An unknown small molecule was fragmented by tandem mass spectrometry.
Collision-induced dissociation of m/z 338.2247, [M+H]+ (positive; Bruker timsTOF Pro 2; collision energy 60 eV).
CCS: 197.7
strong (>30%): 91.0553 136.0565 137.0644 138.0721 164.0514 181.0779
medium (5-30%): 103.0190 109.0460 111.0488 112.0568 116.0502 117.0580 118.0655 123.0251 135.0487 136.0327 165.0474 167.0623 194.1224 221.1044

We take [M+H]+, so the intact neutral weighs 338.2247 - 1.0073 = 337.2174 Da.
Accurate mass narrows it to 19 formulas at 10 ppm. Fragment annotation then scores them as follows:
C19H32NO2P +1.1 ppm, 50%
C18H28FN3O2 +2.6 ppm, 81%
C21H27N3O +6.0 ppm, 48%
C13H31N5O3S +7.9 ppm, 44%
C23H28FN -9.4 ppm, 67%
Under C18H28FN3O2, m/z 165.0474 reads as C8H6FN2O+; under C23H28FN it has no valid formula.
Consensus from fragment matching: C18H28FN3O2 (+2.6 ppm error, RDBE 6).
Which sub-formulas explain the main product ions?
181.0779 C9H10FN2O+, loss of C9H19NO
165.0474 C8H6FN2O+, loss of C10H23NO
164.0514 C9H7FNO+, loss of C9H22N2O
138.0721 C8H9FN+, loss of C10H20N2O2
137.0644 C8H8FN+, loss of C10H21N2O2
136.0565 C8H7FN+, loss of C10H22N2O2
118.0655 C8H8N+, loss of C10H21FN2O2
The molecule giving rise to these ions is CC(CO)(NC(=O)c1ccc(N2CCN(C)CC2)c(F)c1)C(C)C (C18H28FN3O2).
